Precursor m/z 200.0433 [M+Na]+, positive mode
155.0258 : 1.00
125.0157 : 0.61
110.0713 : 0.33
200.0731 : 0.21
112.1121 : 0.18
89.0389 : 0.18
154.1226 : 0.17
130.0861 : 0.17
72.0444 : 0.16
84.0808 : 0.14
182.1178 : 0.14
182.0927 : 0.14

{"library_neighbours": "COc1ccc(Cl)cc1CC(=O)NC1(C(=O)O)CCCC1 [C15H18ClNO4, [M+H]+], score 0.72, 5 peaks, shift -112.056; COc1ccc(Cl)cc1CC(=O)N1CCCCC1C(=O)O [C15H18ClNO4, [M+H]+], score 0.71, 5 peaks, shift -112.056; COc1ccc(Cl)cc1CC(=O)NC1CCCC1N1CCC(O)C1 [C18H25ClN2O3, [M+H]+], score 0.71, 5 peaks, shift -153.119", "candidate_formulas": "C8H7N3O2 (+1.4 ppm)", "formula": "C8H7N3O2", "rdbe": "7", "smiles": "n1cccn2nc(C)c(C(=O)O)c12", "name": "2-methylpyrazolo[1,5-a]pyrimidine-3-carboxylic acid", "instrument": "Orbitrap ID-X", "collision_energy": "stepped or merged NCE 20/30/60"}
